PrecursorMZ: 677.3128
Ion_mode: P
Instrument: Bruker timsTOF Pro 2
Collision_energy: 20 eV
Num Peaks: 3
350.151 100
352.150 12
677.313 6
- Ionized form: [2M+Na]+
- What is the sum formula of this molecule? C15H25N3O3S
- Annotate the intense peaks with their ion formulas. 350.151 C15H25N3NaO3S+
